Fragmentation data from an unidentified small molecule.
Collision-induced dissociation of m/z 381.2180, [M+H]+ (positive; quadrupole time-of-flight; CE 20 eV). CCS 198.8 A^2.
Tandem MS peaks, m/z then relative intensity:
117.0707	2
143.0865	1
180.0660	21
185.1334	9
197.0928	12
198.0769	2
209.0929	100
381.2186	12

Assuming [M+H]+, what neutral mass results? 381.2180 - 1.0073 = 380.2107 Da.
There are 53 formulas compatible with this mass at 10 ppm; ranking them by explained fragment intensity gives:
C20H29FN2O4 -1.1 ppm, 100%
C21H30F2N2S +2.5 ppm, 100%
C16H28N8OS +0.1 ppm, 99%
C23H28N2O3 +1.9 ppm, 99%
C18H29ClN6O +4.2 ppm, 99%
Rather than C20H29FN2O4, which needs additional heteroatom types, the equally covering C23H28N2O3 is selected (+1.9 ppm, RDBE 11).
Product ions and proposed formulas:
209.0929 C10H13N2O3+, loss of C13H16
197.0928 C9H13N2O3+, loss of C14H16
185.1334 C14H17+, loss of C9H12N2O3
180.0660 C9H10NO3+, loss of C14H19N
Fragment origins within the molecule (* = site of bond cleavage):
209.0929 *CN(*)C(=O)c1coc(C2CCOCC2)n1
197.0928 *N(*)C(=O)c1coc(C2CCOCC2)n1
185.1334 *CC1(C(*)c2ccccc2)CCCCC1
180.0660 *C(=O)c1coc(C2CCOCC2)n1
The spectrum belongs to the C23H28N2O3 compound O=C(c1coc(C2CCOCC2)n1)N1CC2(CCCCC2)C1c1ccccc1.
